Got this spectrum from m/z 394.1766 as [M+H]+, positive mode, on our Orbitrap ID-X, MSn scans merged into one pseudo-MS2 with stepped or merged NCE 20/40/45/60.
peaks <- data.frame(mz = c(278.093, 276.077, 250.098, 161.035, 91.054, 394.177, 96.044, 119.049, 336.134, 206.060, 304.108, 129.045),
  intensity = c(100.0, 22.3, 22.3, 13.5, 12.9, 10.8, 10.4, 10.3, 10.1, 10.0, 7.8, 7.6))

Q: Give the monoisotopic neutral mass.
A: 393.1689
Q: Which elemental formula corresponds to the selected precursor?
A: C22H24N3O4+
Q: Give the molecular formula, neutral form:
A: C22H23N3O4
Q: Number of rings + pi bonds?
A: 13
Q: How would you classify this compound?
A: Diazanaphthalenes / Benzodiazines
Q: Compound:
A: Erlotinib
Q: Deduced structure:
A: c1(OCCOC)cc2c(Nc3cccc(C#C)c3)ncnc2cc1OCCOC
